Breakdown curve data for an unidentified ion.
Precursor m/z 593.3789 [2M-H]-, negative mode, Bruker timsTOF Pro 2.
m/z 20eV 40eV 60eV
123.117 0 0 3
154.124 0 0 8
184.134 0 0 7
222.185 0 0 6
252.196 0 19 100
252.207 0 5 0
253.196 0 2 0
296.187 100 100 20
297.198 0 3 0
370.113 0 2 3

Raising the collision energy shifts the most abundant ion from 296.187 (C16H26NO4-) to 252.196 (C15H26NO2-).
FORMULA	C16H27NO4
SMILES	CC(C)(CC1CCOCC1)C(=O)N1CCCC(C(=O)O)C1
